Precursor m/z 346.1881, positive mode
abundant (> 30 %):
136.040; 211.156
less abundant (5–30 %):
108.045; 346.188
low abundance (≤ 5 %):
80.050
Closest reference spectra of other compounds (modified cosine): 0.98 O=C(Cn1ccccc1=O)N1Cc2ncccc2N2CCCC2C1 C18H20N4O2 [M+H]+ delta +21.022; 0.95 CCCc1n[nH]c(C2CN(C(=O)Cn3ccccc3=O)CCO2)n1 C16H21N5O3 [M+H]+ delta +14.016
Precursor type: [M+H]+
Which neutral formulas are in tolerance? C12H26F3N5OS (-0.6 ppm), C17H23N5O3 (+2.1 ppm), C14H30ClF2N3S (-2.5 ppm), C14H27ClF3N3O (+3.9 ppm), C10H28FN7OS2 (+8.0 ppm); 37 CHNOPSFCl formulas within 10 ppm
Provide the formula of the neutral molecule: C17H23N5O3
For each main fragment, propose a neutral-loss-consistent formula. 211.156 C10H19N4O+; 136.040 C7H6NO2+; 108.045 C6H6NO+
Propose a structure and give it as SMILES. CC(C)(C)c1n[nH]c(C2CN(C(=O)Cn3ccccc3=O)CCO2)n1
Instrument: Bruker timsTOF Pro 2
Collision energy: 20 eV
CCS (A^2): 176.1
